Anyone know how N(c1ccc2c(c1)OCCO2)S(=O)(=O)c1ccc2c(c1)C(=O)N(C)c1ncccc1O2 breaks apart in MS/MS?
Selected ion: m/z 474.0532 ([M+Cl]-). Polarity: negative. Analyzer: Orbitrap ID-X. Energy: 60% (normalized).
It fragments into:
225.066  100, 410.044  70, 382.049  67, 289.028  53, 161.007  39, 136.012  34, 318.088  31, 57.975  22, 291.076  18, 175.010  16
